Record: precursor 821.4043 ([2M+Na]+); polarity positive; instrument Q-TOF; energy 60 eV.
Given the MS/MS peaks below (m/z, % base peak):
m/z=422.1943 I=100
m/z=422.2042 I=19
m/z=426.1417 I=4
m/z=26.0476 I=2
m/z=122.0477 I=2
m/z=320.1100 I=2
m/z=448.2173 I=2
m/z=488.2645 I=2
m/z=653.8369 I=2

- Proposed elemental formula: C21H26FN5O2
- Any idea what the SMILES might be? O=C(Cn1cc(NC(=O)N2CCCC2c2ccc(F)cc2)cn1)NC1CCCC1
- Known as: N-{1-[(cyclopentylcarbamoyl)methyl]-1H-pyrazol-4-yl}-2-(4-fluorophenyl)pyrrolidine-1-carboxamide
